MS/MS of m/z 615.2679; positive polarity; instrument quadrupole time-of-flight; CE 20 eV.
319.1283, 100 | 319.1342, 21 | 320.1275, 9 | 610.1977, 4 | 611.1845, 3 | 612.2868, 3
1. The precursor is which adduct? [2M+Na]+
2. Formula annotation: C15H16N6O
3. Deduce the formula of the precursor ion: C30H32N12NaO2+
4. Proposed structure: CC(=O)Nc1ccn(C2CCN(c3cccc(C#N)n3)C2)n1
5. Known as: N-{1-[1-(6-cyanopyridin-2-yl)pyrrolidin-3-yl]-1H-pyrazol-3-yl}acetamide
